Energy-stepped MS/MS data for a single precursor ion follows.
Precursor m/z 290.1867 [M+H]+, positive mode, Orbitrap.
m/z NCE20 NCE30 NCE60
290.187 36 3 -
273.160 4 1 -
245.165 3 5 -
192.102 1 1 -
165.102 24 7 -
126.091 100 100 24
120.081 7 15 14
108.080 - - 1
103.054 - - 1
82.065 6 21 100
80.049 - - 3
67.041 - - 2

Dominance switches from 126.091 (C7H12NO+) to 82.065 (C5H8N+) across the collision energy range.
{"fragments": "165.102 C9H13N2O+, 126.091 C7H12NO+, 120.081 C8H10N+, 82.065 C5H8N+", "formula": "C16H23N3O2", "smiles": "NC(=O)C(Cc1ccccc1)NC(=O)CCC1CCNC1"}
